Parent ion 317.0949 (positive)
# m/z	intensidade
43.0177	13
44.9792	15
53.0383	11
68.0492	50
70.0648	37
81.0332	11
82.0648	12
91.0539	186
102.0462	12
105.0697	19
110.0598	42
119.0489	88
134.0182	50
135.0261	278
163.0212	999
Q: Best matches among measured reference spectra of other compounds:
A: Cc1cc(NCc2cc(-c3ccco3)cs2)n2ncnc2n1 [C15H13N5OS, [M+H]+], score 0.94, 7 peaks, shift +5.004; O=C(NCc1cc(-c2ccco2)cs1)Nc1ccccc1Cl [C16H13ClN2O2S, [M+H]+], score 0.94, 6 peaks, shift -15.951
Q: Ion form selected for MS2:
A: [M+H]+
Q: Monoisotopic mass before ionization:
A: 316.0882
Q: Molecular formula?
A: C16H16N2O3S
Q: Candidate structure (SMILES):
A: Cc1noc(C)c1CC(=O)NCc1cc(-c2ccco2)cs1
Q: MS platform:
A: Orbitrap ID-X
Q: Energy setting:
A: NCE 60%
